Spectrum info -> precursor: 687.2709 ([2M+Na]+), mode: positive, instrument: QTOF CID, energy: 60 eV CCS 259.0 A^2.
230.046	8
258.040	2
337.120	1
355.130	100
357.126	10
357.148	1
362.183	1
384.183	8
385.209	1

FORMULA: C17H21ClN4O
SMILES: Cc1cc(NC(=O)C2CCCCCN2)nn1-c1cccc(Cl)c1
